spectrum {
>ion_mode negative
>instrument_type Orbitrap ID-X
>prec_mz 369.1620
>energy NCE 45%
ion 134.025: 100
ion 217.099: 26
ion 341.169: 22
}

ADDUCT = [M-H]-
NEUTRAL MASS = 370.1693
FORMULA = C21H23FN2O3
PRECURSOR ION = C21H22FN2O3-
SMILES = CC(c1ccccc1F)N1CCC(C(=O)Nc2ccc3c(c2)OCO3)CC1
